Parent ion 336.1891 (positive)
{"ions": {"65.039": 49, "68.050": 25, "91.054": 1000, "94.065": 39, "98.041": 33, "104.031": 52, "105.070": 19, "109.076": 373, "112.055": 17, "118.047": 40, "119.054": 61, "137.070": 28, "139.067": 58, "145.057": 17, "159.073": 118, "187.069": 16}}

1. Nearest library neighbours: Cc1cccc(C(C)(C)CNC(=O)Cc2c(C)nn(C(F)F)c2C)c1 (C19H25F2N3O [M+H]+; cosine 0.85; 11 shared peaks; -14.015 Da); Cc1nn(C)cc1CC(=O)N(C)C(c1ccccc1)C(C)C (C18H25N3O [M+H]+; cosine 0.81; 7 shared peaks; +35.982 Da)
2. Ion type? [M+H]+
3. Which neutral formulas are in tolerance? C15H24F3N3O2 (-0.7 ppm), C18H23F2N3O (+2.7 ppm), C12H26ClN7O2 (-5.5 ppm); 25 CHNOPSFCl formulas within 10 ppm
4. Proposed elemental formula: C18H23F2N3O
5. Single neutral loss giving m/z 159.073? C11H15NO
6. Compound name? 2-[1-(difluoromethyl)-3,5-dimethyl-1H-pyrazol-4-yl]-N-(2-phenylbutyl)acetamide
7. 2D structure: CCC(CNC(=O)Cc1c(C)nn(C(F)F)c1C)c1ccccc1
8. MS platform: Bruker timsTOF Pro 2
9. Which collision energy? 60 eV
10. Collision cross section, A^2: 180.4
